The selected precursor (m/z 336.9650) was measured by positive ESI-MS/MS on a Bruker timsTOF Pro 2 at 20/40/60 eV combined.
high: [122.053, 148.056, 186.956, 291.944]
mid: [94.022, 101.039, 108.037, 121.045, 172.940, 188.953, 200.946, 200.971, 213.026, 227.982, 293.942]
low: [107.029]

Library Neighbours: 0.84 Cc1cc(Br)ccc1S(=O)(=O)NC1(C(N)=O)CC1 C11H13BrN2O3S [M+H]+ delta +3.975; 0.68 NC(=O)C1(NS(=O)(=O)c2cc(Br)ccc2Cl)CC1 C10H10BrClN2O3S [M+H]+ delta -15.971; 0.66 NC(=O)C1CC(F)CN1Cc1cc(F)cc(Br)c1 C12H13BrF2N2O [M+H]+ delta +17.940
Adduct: [M+H]+
Formula: C10H10BrFN2O3S
Fragments: 291.944 C9H8BrFNO2S+, 213.026 C9H8FNO2S+, 172.940 C6H3BrF+, 94.022 C6H3F+
Smiles: NC(=O)C1(NS(=O)(=O)c2cc(F)ccc2Br)CC1
